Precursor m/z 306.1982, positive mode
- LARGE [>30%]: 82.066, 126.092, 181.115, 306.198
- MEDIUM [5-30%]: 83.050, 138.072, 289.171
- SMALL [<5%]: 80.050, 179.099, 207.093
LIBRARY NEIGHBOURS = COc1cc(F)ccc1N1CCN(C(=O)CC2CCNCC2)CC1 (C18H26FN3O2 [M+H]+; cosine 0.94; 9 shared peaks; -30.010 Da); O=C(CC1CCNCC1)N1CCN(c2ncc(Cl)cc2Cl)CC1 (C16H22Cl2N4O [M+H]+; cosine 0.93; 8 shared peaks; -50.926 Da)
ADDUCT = [M+H]+
NEUTRAL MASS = 305.1903
CANDIDATE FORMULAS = C17H24FN3O (+1.9 ppm), C7H22F3N9O (+3.2 ppm), C20H23N3 (+5.7 ppm), C12H27N5O2S (+7.8 ppm); 13 CHNOPSFCl formulas within 10 ppm
FORMULA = C17H24FN3O
FRAGMENTS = 181.115 C10H14FN2+; 138.072 C8H9FN+; 126.092 C7H12NO+; 83.050 C5H7O+; 82.066 C5H8N+
GROUPS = amide, secondary amine, aniline nitrogen, benzene ring, piperidine, piperazine, aryl fluoride
SMILES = O=C(CC1CCNCC1)N1CCN(c2ccccc2F)CC1
INSTRUMENT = Bruker timsTOF Pro 2
COLLISION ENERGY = 20/40/60 eV combined
CCS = 178.9
